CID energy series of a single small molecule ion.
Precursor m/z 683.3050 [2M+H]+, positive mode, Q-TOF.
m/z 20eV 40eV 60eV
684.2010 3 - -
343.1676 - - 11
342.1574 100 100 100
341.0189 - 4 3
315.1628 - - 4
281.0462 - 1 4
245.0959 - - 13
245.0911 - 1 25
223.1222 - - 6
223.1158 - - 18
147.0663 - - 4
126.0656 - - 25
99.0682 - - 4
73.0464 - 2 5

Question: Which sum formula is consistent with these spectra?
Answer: C17H19N5O3
Question: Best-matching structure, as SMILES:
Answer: CCn1cnnc1C1CN(C(=O)COc2ccc(C#N)cc2)CCO1
